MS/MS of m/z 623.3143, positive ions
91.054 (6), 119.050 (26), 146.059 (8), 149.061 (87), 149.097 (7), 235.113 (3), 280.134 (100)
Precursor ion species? [2M+H]+. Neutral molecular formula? C19H21NO3. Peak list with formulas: 280.134 C18H18NO2+, 149.097 C10H13O+, 149.061 C9H9O2+, 119.050 C8H7O+, 91.054 C7H7+. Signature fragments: 91.054 = benzyl/tropylium. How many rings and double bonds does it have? 10. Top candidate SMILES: COCc1ccccc1C(=O)N1CCc2cccc(OC)c2C1. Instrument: Bruker timsTOF Pro 2. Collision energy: 60 eV. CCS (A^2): 246.9.
